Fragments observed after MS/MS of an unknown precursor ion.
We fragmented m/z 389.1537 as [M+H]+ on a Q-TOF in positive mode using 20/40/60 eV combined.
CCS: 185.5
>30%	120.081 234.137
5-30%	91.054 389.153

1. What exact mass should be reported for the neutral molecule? 388.1457
2. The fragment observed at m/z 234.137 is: C13H18N2O2+
3. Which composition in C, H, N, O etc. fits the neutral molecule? C20H24N2O4S
4. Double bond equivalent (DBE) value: 10
5. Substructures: amide, aniline nitrogen, sulfonamide, benzene ring, morpholine
6. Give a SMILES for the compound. c1cc(S(=O)(=O)N(CC(=O)N2CCOCC2)c2ccccc2C)ccc1C
